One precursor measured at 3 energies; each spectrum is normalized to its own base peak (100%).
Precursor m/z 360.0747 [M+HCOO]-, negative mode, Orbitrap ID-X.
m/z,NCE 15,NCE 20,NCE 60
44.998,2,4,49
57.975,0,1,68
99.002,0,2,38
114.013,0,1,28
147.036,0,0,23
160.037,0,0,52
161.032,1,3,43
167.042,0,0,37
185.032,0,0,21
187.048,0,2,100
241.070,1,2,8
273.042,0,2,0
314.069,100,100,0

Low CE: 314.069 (C12H11F3N5S-) most intense. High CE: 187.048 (C8H6F3N2-) most intense.
- What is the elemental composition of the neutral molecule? C12H12F3N5S
- Best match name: N-[1-(5-Methyl-1,3,4-thiadiazol-2-yl)azetidin-3-yl]-5-(trifluoromethyl)pyridin-2-amine
- Proposed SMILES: Cc1nnc(N2CC(Nc3ccc(C(F)(F)F)cn3)C2)s1
